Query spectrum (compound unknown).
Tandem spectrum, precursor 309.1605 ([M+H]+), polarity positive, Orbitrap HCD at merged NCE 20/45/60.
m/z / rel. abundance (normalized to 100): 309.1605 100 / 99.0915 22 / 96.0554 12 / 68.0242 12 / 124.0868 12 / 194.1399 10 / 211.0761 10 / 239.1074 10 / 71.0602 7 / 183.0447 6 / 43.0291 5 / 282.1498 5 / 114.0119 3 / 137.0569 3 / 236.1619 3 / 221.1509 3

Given [M+H]+, one obtains M = 309.1605 - 1.0073 = 308.1532 Da.
My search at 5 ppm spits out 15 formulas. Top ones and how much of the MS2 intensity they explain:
C12H20N8S +0.2 ppm, 100%
C11H22ClFN6O +1.5 ppm, 85%
C10H22FN6O2P +2.1 ppm, 79%
C9H21FN8OS -3.5 ppm, 68%
Fragment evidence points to C12H20N8S; deviation +0.2 ppm, 7 rings plus double bonds.
How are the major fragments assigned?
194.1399 C9H16N5+, loss of C3H5N3S
68.0242 C2H2N3+, loss of C10H19N5S
Assign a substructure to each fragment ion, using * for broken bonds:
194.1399 *c1nc(NCC)nc(N(CC)CC)n1
68.0242 *c1ncn(*)n1
The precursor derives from N2,N2,N4-TRIETHYL-6-[3-(METHYLSULFANYL)-1H-1,2,4-TRIAZOL-1-YL]-1,3,5-TRIAZINE-2,4-DIAMINE (C12H20N8S), SMILES CCNc1nc(N(CC)CC)nc(-n2cnc(SC)n2)n1.
